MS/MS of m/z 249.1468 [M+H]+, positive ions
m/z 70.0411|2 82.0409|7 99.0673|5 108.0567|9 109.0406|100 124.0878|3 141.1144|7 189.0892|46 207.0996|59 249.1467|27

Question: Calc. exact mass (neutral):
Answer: 248.1386
Question: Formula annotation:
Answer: C11H16N6O
Question: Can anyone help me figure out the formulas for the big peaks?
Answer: 207.0996 C8H11N6O+; 189.0892 C8H9N6+; 109.0406 C5H5N2O+; 108.0567 C5H6N3+; 82.0409 C3H4N3+
Question: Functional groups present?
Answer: amide, pyrazole
Question: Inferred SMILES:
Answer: Cc1cc(C(=O)NCc2nncn2C(C)C)[nH]n1
Question: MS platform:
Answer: Bruker timsTOF Pro 2
Question: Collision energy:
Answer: stepped 20/40/60 eV
Question: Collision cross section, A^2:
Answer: 158.6
